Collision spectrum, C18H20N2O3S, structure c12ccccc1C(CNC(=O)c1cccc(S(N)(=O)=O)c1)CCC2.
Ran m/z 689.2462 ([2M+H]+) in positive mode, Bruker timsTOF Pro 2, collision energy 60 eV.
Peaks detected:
91.054 2 C7H7+
117.070 7 C9H9+
145.102 100 C11H13+
184.007 24 C7H6NO3S+
201.034 3
